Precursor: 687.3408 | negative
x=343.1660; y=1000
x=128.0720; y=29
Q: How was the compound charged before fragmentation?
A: [2M-H]-
Q: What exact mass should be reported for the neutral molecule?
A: 344.1736
Q: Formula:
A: C19H24N2O4
Q: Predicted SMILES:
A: Cc1cccc(N2CC(C(=O)N3CCC(C(=O)O)CC3)CC2=O)c1C
Q: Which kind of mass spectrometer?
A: Bruker timsTOF Pro 2
Q: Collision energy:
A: 40 eV
Q: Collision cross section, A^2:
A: 266.6
